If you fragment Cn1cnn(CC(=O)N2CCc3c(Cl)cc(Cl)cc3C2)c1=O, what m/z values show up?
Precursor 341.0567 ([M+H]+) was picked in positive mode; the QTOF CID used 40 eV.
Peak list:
112.051|100 <C4H6N3O+>;
202.019|13 <C9H10Cl2N+>;
214.019|11 <C10H10Cl2N+>
CCS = 177.7
